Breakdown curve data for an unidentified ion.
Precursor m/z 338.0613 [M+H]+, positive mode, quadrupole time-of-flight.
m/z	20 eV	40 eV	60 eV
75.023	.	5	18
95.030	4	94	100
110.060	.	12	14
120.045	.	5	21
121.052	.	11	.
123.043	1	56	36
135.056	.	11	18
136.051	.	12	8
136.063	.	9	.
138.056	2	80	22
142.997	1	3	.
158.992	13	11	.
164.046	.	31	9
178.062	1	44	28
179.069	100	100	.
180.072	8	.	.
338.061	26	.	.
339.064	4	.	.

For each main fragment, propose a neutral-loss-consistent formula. 178.062 C8H8N3O2+, 158.992 C6H4FO2S+, 95.030 C6H4F+, 75.023 C6H3+
Determine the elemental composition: C14H12FN3O4S
Resolved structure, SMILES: Cc1cc(-c2nnc(NS(=O)(=O)c3ccc(F)cc3)o2)c(C)o1
